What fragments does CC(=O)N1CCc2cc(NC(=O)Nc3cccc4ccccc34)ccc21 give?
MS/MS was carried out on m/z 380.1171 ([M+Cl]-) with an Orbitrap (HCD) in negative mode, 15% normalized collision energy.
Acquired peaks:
{"Mz": [142.0654,175.0873,344.1393,380.1161],
 "rel_int": [0.42,0.17,1.00,0.55],
 "annotation": ["C10H8N-","C10H11N2O-","C21H18N3O2-",""]}
